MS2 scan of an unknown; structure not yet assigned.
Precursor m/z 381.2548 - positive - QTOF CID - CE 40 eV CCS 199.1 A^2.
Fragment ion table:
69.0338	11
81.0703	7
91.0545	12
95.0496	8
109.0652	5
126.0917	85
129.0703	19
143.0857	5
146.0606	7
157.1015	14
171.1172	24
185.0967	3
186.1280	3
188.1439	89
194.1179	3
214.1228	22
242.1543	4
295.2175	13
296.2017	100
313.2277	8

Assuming [M+H]+, subtracting the adduct gives 381.2548 - 1.0073 = 380.2475 Da for the neutral.
Exam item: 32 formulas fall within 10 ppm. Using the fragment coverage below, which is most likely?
C21H33FN2O3 0.0 ppm, 66%
C24H32N2O2 +3.0 ppm, 100%
C21H36N2O2S -5.9 ppm, 66%
C17H29FN8O +7.1 ppm, 99%
Result: C24H32N2O2 (+3.0 ppm, RDBE 10). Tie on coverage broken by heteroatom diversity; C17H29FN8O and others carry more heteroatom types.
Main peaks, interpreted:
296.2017 C20H26NO+, loss of C4H7NO
214.1228 C14H16NO+, loss of C10H17NO
188.1439 C13H18N+, loss of C11H15NO2
171.1172 C13H15+, loss of C11H18N2O2
126.0917 C7H12NO+, loss of C17H21NO
Which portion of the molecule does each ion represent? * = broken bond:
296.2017 *C1CCC(C(=O)N2CC(c3ccccc3)C3CCCC32)CC1
214.1228 *C(=O)N1CC(c2ccccc2)C2CCCC21
188.1439 *N1CC(c2ccccc2)C2CCCC21
171.1172 *CC(c1ccccc1)C1CCCC1*
Answer: N-(4-{3-phenyl-octahydrocyclopenta[b]pyrrole-1-carbonyl}cyclohexyl)cyclopropanecarboxamide; C24H32N2O2; O=C(NC1CCC(C(=O)N2CC(c3ccccc3)C3CCCC32)CC1)C1CC1
